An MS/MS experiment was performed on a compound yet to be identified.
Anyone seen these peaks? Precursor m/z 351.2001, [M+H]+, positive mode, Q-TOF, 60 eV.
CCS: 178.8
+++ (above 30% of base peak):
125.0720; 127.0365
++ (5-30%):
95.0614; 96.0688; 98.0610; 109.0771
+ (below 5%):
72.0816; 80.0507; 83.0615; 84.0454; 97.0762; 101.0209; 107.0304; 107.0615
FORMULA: C18H24F2N4O
SMILES: c1(F)ccc(CNCC2OCCN(CC)C2c2cnn(C)c2)cc1F
